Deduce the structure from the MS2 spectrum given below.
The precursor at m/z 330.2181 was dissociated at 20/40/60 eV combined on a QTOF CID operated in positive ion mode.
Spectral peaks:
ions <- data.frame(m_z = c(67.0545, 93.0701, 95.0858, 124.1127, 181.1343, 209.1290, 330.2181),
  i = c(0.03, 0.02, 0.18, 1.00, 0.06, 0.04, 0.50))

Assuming [M+H]+, what neutral mass results? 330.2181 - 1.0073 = 329.2108 Da.
Formula: C19H27N3O2, +1.5 ppm, RDBE 8 (one of 19 candidates at 10 ppm).
Key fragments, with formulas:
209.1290 C11H17N2O2+, loss of C8H11N
181.1343 C10H17N2O+, loss of C9H11NO
124.1127 C8H14N+, loss of C11H14N2O2
95.0858 C7H11+, loss of C12H17N3O2
The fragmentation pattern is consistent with CCc1ccccc1NC(=O)CNC(=O)CN1CCC2CCCC21, formula C19H27N3O2.
Stereochemistry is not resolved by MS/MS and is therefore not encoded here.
